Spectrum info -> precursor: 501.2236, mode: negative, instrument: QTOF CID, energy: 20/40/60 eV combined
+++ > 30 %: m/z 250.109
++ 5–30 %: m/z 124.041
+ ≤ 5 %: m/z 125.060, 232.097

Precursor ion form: [2M-H]-. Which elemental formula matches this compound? C13H17NO4. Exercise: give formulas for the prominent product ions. 250.109 C13H16NO4-, 124.041 C6H6NO2-. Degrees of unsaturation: 6. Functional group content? carboxylic acid, amide, furan. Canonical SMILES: Cc1occc1C(=O)NC1CCC(C(=O)O)CC1.
